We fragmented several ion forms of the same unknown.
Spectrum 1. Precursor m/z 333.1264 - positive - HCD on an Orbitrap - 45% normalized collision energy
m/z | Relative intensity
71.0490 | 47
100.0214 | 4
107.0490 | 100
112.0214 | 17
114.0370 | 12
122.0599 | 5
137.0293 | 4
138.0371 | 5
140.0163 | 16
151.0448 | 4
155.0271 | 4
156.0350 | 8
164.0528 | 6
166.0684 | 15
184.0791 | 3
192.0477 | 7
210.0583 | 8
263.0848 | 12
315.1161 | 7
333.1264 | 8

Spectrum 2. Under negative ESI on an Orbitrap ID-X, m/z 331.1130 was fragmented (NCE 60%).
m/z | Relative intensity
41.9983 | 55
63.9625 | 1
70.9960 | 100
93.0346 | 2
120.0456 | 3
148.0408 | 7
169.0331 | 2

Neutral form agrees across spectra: 332.1191 from 333.1264 as [M+H]+, 332.1203 from 331.1130 as [M-H]-.
1. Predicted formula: C17H20N2O3S
2. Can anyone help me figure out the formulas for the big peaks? from the [M-H]- precursor, 148.0408 C8H6NO2-; 41.9983 CNO-
3. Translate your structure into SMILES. Cc1nc(C2CCCOC2)sc1C(=O)NCc1cccc(O)c1
